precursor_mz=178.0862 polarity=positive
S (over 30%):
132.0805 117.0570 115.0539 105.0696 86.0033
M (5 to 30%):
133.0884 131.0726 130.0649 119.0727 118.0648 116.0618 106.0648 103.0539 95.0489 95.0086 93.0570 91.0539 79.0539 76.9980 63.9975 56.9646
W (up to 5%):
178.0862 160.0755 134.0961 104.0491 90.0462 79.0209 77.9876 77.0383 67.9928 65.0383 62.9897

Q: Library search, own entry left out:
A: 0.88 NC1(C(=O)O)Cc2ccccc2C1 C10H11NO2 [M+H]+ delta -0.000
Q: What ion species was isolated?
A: [M+H]+
Q: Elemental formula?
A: C10H11NO2
Q: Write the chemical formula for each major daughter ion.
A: 132.0805 C9H10N+; 117.0570 C8H7N+; 115.0539 C9H7+
Q: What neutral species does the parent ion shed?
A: CH2O2 (formic acid (or H2O + CO)) to 132.0805
Q: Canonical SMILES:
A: O=C(O)Cc1ccc2c(c1)NCC2
Q: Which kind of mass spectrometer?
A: Orbitrap ID-X
Q: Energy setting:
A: NCE 60
